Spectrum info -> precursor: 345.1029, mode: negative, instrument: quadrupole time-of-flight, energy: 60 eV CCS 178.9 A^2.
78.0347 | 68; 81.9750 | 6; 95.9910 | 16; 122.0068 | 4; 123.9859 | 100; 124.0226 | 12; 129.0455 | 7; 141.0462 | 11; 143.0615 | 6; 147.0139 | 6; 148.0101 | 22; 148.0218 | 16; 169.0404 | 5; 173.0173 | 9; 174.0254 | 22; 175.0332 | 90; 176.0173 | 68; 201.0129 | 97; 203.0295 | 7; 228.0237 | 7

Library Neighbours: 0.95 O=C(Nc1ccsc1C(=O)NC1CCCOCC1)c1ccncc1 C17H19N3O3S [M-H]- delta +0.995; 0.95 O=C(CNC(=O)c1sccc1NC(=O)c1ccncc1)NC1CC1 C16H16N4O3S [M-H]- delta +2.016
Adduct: [M-H]-
Candidate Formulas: C17H24Cl2O3 (-0.2 ppm), C16H18N4O3S (+0.6 ppm), C9H12F6N8 (+3.7 ppm), C13H20Cl2N6O (+7.5 ppm); 88 CHNOPSFCl formulas within 10 ppm
Formula: C16H18N4O3S
Rdbe: 10
Smiles: c1(C(=O)NCC(=O)NCCC)sccc1NC(=O)c1ccncc1
